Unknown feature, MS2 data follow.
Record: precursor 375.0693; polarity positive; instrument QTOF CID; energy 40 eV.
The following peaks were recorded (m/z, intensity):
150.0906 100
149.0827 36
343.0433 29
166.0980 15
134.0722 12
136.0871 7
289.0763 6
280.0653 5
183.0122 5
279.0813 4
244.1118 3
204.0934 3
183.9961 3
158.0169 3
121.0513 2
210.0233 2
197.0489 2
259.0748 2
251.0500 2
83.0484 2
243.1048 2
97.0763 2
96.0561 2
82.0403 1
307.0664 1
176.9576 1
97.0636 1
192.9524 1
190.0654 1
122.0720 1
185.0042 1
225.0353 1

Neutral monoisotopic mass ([M+H]+): 375.0693 - 1.0073 = 374.0620 Da
Elemental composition C14H16ClFN4O3S (+1.2 ppm, RDBE 8), picked from 183 formulas within 10 ppm.
Product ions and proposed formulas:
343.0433 C13H13ClFN4O2S+, loss of methanol (CH4O)
166.0980 C8H12N3O+, loss of C6H5ClFNO2S
136.0871 C7H10N3+, loss of C7H7ClFNO3S
These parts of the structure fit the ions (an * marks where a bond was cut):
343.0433 *Cc1nc2n(n1)CCCC2NS(=O)(=O)c1cccc(Cl)c1F
166.0980 *C1CCCn2nc(COC)nc21
136.0871 *Cc1nc2n(n1)CCCC2*
Result: 3-chloro-2-fluoro-N-[2-(methoxymethyl)-5H,6H,7H,8H-[1,2,4]triazolo[1,5-a]pyridin-8-yl]benzene-1-sulfonamide | C14H16ClFN4O3S | COCc1nc2n(n1)CCCC2NS(=O)(=O)c1cccc(Cl)c1F
